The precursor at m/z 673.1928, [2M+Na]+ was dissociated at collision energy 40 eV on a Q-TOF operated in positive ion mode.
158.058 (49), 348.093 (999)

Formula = C15H14F3N3O2
Fragments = 158.058 C8H9NNaO+
Smiles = c1(C(F)(F)F)ccc(C(=O)NCc2c(C)cc(C)[nH]c2=O)nc1
